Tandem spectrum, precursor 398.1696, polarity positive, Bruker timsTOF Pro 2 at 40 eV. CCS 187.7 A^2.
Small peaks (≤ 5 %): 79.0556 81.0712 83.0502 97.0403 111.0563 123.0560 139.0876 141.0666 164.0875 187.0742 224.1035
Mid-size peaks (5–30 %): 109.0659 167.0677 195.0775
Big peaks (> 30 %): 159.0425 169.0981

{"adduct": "[M+H]+", "neutral_mass": "397.1613", "precursor_ion": "C19H23F3N3O3+", "formula": "C19H22F3N3O3", "groups": "urea, benzene ring, trifluoromethyl", "smiles": "CC(CNC(=O)Nc1cc(C2CCOCC2)on1)c1ccc(C(F)(F)F)cc1"}
